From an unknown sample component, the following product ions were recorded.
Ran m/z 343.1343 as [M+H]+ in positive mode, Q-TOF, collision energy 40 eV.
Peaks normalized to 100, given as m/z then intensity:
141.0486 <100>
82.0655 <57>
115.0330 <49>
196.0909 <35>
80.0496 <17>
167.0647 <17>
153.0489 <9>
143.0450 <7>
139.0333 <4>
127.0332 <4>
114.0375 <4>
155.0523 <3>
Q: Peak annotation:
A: 141.0486 C6H9N2S+; 115.0330 C4H7N2S+; 82.0655 C5H8N+
Q: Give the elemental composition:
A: C16H18N6OS
Q: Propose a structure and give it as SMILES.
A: Cc1csc(N2CCN(Cc3nc(-c4ccccn4)no3)CC2)n1
